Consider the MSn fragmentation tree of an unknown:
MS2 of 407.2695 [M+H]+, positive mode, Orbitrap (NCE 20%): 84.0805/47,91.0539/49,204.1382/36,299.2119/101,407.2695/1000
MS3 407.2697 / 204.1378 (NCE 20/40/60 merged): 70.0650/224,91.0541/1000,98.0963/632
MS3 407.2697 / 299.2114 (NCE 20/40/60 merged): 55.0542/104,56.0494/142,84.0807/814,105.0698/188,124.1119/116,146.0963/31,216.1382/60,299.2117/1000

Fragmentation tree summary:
C26H35N2O2+, minus C13H17NO gives C13H18NO+
C26H35N2O2+, minus C7H8O gives C19H27N2O+
1. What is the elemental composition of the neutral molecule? C26H34N2O2
2. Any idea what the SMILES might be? Cc1cccc(CC(=O)N2CCC(N3CCCC3COCc3ccccc3)CC2)c1
